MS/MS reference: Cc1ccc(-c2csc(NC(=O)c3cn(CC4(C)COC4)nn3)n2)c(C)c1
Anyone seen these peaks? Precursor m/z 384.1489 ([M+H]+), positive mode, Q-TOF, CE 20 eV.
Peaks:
114.0921/14, 178.0695/8, 179.0803/3, 205.0806/15 = C11H13N2S+, 215.0647/6 = C12H11N2S+, 217.0807/7, 231.0597/14 = C12H11N2OS+, 241.0804/3, 245.0757/24, 256.0918/4, 257.0778/15, 258.1069/4, 284.0886/11, 286.1019/7, 297.1308/3, 298.1382/8, 326.1336/33, 328.1495/12, 356.1434/100, 384.1502/81 = C19H22N5O2S+
Collision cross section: 202.5
